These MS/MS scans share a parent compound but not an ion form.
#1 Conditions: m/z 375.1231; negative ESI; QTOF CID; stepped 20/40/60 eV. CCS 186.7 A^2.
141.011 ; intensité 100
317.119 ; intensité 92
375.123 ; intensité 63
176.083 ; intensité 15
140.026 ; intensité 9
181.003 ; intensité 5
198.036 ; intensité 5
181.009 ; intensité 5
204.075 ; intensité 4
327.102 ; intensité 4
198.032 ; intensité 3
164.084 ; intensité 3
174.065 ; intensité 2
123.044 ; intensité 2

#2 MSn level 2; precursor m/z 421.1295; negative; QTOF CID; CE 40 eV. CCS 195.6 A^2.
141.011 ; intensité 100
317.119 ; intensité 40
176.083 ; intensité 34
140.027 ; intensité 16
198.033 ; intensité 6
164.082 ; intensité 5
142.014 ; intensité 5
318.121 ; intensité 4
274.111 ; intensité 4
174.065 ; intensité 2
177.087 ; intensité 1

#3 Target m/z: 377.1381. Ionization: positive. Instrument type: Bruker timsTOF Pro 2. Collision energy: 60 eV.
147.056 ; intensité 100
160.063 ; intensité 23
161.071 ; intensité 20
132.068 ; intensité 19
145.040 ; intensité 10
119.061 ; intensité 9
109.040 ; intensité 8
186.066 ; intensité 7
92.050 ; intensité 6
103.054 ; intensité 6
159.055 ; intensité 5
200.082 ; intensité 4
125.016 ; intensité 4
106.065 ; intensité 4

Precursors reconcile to 376.1304 from 375.1231 as [M-H]-, 376.1313 from 421.1295 as [M+HCOO]-, 376.1308 from 377.1381 as [M+H]+.
Formula: C18H21ClN4O3
Fragments: from the [M+H]+ precursor, 161.071 C9H9N2O+; 147.056 C8H7N2O+; 145.040 C8H5N2O+; 132.068 C8H8N2+; 119.061 C7H7N2+
Smiles: Cc1cc(Cl)ccc1OCC(=O)NCC1CCn2ncc(C(N)=O)c2C1
